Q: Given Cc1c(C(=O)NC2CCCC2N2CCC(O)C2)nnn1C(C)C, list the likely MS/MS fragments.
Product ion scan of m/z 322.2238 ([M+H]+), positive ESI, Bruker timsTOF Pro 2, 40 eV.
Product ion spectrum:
Strong (30-100%)	84.0806 [C5H10N+]; 96.0808 [C6H10N+]; 124.0760 [C7H10NO+]; 152.0821 [C7H10N3O+]; 154.1230 [C9H16NO+]; 165.1022 [C9H13N2O+]; 235.1551 [C12H19N4O+]
Medium (5-30%)	67.0540 [C5H7+]; 82.0286 [C4H4NO+]; 97.0395; 98.0968 [C6H12N+]; 99.0555; 110.0341 [C4H4N3O+]; 113.1081 [C6H13N2+]; 120.0797 [C8H10N+]; 137.1069 [C8H13N2+]; 139.0873 [C7H11N2O+]; 169.1082 [C7H13N4O+]; 179.1542; 193.1065
Ion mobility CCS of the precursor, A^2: 183.1
